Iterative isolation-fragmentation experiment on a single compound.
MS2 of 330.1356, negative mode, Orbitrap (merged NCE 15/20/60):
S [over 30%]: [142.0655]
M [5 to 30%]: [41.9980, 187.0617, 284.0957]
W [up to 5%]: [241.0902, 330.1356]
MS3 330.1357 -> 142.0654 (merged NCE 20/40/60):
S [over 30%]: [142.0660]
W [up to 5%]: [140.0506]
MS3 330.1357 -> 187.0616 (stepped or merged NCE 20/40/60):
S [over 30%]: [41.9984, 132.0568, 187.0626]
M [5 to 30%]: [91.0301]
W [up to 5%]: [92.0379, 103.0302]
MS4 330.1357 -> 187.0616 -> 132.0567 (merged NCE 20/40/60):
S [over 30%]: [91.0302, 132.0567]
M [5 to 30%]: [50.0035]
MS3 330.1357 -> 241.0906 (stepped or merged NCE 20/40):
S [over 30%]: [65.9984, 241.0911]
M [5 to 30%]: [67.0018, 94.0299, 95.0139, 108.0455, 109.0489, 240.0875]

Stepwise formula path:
C19H16N5O- -(C9H8N4O)-> C10H8N-
C19H16N5O- -(C10H9N)-> C9H7N4O- -(C2HNO)-> C7H6N3-
{"adduct": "[M-H]-", "formula": "C19H17N5O", "smiles": "O=C(NCCc1nnc2ccccn12)Nc1cccc2ccccc12"}
